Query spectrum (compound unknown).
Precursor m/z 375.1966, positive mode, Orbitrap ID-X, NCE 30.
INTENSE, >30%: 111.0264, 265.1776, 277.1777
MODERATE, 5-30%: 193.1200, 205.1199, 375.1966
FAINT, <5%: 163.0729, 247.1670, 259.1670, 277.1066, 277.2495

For [M+H]+ the neutral molecule weighs 375.1966 - 1.0073 = 374.1893.
Accurate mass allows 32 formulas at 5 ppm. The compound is C18H26N6OS (+1.2 ppm, 9 rings plus double bonds).
Peak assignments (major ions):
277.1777 C13H21N6O+, loss of C5H6S
265.1776 C12H21N6O+, loss of C6H6S
205.1199 C9H13N6+, loss of C9H14OS
193.1200 C8H13N6+, loss of C10H14OS
111.0264 C6H7S+, loss of C12H20N6O
Fragment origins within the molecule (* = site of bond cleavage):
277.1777 *CNc1nc(NC(CC)CO)nc2c1ncn2CCC
265.1776 *Nc1nc(NC(CC)CO)nc2c1ncn2CCC
205.1199 *CNc1nc(N*)nc2c1ncn2CCC
193.1200 *Nc1nc(N*)c2ncn(CCC)c2n1
Hit: GV-58, C18H26N6OS, c1(CNc2nc(NC(CC)CO)nc3c2ncn3CCC)ccc(C)s1
